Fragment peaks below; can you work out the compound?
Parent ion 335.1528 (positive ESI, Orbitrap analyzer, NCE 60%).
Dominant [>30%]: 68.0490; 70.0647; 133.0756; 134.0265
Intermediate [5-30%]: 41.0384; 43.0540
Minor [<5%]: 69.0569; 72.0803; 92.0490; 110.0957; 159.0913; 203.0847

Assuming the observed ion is [M+H]+, M is 335.1528 - 1.0073 = 334.1455 Da.
The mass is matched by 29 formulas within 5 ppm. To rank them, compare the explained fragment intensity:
C16H22N4O2S -2.5 ppm, 100%
C14H16F2N8 -3.2 ppm, 63%
C16H19F5N2 -3.9 ppm, 63%
C24H18N2 -4.4 ppm, 63%
Only C16H22N4O2S explains m/z 134.0265, assigning it to C4H8NO2S+; C24H18N2 does not.
The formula C16H22N4O2S best accounts for the observed fragments, at -2.5 ppm and RDBE 8.
Fragment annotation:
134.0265 C4H8NO2S+, loss of C12H15N3
133.0756 C8H9N2+, loss of C8H14N2O2S
70.0647 C4H8N+, loss of C12H15N3O2S; pyrrolinium (proline/pyrrolidine immonium)
68.0490 C4H6N+, loss of C12H17N3O2S
43.0540 C3H7+, loss of C13H16N4O2S
Fragmentation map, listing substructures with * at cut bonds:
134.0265 *S(=O)(=O)N1CCCC1
133.0756 *n1c(C)nc2ccccc21
70.0647 *N1CCCC1
68.0490 *N1CCCC1
Note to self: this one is Cc1nc2ccccc2n1C1CCN(S(=O)(=O)N2CCCC2)C1, C16H22N4O2S.
Alternative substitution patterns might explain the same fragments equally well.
